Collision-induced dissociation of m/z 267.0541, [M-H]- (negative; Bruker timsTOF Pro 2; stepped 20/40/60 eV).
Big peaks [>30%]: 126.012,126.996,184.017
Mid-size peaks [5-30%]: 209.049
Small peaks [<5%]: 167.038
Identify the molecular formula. C12H13ClN2O3. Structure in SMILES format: O=C1CC(NC(=O)COc2ccc(Cl)cc2)CN1.
